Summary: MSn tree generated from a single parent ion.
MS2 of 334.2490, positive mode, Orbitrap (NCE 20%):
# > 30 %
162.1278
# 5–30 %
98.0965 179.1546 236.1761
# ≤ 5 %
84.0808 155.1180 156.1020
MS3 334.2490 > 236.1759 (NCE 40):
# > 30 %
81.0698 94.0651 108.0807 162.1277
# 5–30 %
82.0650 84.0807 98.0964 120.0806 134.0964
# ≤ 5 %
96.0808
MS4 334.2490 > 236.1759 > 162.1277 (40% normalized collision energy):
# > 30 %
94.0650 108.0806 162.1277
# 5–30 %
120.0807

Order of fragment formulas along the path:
C19H32N3O2+ -(C6H10O)-> C13H22N3O+ -(C2H6N2O)-> C11H16N+
Precursor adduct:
[M+H]+
Candidate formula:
C19H31N3O2
In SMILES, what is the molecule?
Cn1cccc1C1CCCCCN1C(=O)CNC(=O)CC(C)(C)C
